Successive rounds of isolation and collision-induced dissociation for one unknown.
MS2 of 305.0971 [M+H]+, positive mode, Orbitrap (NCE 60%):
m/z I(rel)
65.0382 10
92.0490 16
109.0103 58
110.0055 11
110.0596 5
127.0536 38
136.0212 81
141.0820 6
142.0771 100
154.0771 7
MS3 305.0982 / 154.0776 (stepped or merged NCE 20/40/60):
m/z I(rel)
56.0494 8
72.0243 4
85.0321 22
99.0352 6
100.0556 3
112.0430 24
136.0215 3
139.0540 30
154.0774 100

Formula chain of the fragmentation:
C13H14FN6S+, minus C6H5N3S gives C7H9FN3+
- From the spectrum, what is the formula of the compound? C13H13FN6S
- SMILES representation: CCc1ncnc(NCc2cn(-c3cccs3)nn2)c1F
